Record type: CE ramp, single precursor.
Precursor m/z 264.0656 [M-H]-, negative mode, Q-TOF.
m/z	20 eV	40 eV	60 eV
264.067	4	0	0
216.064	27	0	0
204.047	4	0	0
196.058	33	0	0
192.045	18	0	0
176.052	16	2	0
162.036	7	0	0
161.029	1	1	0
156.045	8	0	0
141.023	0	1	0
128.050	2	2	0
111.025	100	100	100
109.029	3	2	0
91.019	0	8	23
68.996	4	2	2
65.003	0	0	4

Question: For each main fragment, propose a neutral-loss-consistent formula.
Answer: 216.064 C10H9F3NO-, 196.058 C10H8F2NO-, 176.052 C10H7FNO-, 111.025 C6H4FO-, 91.019 C6H3O-
Question: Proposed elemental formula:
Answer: C11H11F4NO2
Question: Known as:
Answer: 2-(2-fluorophenoxy)-N-(2,2,2-trifluoroethyl)propanamide
Question: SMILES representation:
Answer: CC(Oc1ccccc1F)C(=O)NCC(F)(F)F
